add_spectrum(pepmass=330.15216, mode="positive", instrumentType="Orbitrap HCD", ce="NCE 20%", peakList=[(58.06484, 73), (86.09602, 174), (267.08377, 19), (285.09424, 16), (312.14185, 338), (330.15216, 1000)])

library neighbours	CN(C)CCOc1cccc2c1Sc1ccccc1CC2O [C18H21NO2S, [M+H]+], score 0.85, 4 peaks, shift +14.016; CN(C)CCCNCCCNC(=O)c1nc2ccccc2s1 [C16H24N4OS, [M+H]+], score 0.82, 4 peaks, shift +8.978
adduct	[M+H]+
neutral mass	329.1449
formula	C19H23NO2S
precursor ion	C19H24NO2S+
rdbe	9
smiles	CN(C)CCCOc1ccc2c(c1)Sc1ccccc1CC2O
